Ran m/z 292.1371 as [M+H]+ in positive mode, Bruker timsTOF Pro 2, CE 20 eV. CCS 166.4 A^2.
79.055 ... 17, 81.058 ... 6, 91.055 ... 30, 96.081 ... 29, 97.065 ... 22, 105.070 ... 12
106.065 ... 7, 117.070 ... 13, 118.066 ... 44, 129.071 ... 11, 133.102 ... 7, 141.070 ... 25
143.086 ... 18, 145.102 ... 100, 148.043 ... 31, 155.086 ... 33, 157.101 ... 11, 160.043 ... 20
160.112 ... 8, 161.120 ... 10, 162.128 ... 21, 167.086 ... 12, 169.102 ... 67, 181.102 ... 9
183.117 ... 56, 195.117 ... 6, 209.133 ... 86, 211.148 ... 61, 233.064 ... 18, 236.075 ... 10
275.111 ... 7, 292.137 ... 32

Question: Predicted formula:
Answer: C16H21NO2S
Question: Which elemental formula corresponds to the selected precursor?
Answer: C16H22NO2S+
Question: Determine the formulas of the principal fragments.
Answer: 148.043 C5H10NO2S+, 145.102 C11H13+, 118.066 C8H8N+
Question: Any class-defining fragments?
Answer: 91.055 = benzyl/tropylium
Question: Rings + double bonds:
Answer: 7
Question: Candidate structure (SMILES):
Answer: C(CC#C)CS(=O)(=O)N1CC(C)(C)C1c1ccccc1
